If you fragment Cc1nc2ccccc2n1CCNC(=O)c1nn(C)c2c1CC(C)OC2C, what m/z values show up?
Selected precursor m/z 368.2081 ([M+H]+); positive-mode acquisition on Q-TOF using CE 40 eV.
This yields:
ions = [(133.0767,38,"C8H9N2+"),(148.0875,96,"C8H10N3+"),(149.0714,68,"C8H9N2O+"),(192.1139,604,"C10H14N3O+"),(193.0980,258,"C10H13N2O2+"),(236.1401,1000,"C12H18N3O2+")]
CCS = 187.0
